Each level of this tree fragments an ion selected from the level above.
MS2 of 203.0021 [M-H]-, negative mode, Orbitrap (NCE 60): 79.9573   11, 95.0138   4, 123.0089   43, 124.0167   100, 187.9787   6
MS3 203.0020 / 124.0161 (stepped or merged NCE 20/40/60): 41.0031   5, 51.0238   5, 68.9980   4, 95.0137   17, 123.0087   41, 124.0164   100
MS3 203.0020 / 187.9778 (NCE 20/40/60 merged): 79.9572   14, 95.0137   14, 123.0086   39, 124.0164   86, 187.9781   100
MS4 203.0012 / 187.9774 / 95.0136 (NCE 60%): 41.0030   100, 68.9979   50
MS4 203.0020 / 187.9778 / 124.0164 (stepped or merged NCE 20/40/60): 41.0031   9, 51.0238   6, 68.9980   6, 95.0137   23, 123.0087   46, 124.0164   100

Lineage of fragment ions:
C7H7O5S-, minus CH3 gives C6H4O5S-
1. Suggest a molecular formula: C7H8O5S
2. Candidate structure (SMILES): COc1cc(S(=O)(=O)O)ccc1O
3. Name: 4-hydroxy-3-methoxybenzenesulfonic acid
